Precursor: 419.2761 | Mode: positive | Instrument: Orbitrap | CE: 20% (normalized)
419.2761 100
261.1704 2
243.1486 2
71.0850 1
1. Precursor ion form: [M+H]+
2. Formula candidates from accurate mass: C21H34N6O3 (-1.0 ppm), C13H36ClFN10O2 (-1.7 ppm), C22H43O3PS (+4.2 ppm); 26 CHNOPSFCl formulas within 5 ppm
3. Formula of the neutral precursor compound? C21H34N6O3
4. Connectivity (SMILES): CCNc1cc(N2CCCC(CCC(=O)N3CCN(C(=O)OCC)CC3)C2)ncn1
